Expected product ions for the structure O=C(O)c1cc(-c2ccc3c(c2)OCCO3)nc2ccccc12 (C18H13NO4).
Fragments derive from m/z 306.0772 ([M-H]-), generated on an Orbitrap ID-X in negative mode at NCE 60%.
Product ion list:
S, 30-100%: [206.0601 [C14H8NO-]]
M, 5-30%: [178.0653; 190.0652 [C14H8N-]; 205.0523; 234.0551 [C15H8NO2-]; 252.0656 [C15H10NO3-]; 262.0864 [C17H12NO2-]]
W, 0-5%: [233.0472 [C15H7NO2-]]
